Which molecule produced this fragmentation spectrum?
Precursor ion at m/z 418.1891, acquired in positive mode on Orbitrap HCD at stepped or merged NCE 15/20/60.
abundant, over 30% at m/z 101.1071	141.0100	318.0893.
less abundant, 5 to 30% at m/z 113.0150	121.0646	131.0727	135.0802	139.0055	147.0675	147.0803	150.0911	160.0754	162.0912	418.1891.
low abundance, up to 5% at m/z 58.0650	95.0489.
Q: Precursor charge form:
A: [M+H]+
Q: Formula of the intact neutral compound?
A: C22H28ClN3O3
Q: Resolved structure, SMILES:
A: COc1ccc(C(CNC(=O)COc2ccc(Cl)cc2)N2CCN(C)CC2)cc1
